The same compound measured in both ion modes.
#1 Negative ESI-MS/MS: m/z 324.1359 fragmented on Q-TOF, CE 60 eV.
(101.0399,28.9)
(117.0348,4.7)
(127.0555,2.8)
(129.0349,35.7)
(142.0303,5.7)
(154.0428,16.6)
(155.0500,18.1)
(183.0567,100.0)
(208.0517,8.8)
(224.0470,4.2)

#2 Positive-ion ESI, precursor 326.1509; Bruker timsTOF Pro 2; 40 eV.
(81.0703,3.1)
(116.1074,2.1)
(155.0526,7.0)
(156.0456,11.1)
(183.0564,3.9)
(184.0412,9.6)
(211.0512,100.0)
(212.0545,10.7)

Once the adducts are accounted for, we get 325.1432 from 324.1359 as [M-H]-; 325.1436 from 326.1509 as [M+H]+.
Q: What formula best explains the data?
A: C18H19N3O3
Q: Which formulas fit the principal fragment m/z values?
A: from the [M-H]- precursor, 224.0470 C12H6N3O2-; 208.0517 C12H6N3O-; 183.0567 C11H7N2O-; 117.0348 C8H5O-; 101.0399 C8H5-
Q: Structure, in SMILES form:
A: O=C(NCC1(CO)CCC1)c1c[nH]nc1-c1cc2ccccc2o1
